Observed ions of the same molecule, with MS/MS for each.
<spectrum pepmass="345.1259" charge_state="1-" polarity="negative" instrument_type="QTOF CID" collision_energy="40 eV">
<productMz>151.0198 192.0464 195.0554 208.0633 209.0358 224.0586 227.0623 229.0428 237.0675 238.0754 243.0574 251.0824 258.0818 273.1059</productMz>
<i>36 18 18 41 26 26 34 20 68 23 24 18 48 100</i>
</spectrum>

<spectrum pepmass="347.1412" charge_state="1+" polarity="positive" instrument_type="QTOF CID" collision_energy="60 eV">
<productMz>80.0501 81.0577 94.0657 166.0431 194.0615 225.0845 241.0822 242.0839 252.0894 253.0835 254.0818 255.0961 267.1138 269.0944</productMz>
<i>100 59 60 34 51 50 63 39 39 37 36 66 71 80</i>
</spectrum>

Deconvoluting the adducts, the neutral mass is 346.1332 from 345.1259 as [M-H]-; 346.1339 from 347.1412 as [M+H]+.
1. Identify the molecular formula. C18H19FN2O4
2. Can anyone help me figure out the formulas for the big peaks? from the [M+H]+ precursor, 255.0961 C15H12FN2O+; 166.0431 C9H7FO2+
3. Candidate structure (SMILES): COc1cc(F)cc(OC)c1C=Cc1ncc(C(=O)O)c(C(C)C)n1
4. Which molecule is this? 2-[2-(4-fluoro-2,6-dimethoxyphenyl)ethenyl]-4-(propan-2-yl)pyrimidine-5-carboxylic acid
